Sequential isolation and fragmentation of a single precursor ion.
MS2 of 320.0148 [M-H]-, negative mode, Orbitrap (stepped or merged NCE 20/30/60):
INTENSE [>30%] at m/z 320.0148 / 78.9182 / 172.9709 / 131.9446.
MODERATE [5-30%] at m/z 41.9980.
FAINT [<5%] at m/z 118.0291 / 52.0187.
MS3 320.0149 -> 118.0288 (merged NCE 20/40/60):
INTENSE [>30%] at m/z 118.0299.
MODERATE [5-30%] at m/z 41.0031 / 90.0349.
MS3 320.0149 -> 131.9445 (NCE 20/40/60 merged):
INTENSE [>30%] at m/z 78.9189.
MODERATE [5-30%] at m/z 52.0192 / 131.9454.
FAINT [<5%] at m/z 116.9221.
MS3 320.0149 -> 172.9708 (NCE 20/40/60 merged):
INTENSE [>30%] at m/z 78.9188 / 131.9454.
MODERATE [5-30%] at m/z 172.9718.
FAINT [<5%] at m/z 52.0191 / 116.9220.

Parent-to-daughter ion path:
C12H11BrN5O- -(C7H5N3O)-> C5H6BrN2-
1. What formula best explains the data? C12H12BrN5O
2. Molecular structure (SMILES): Cc1nn(C)c(C(=O)NN=Cc2cccnc2)c1Br
3. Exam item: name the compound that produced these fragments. 4-bromo-1,3-dimethyl-N'-(3-pyridinylmethylene)-1H-pyrazole-5-carbohydrazide
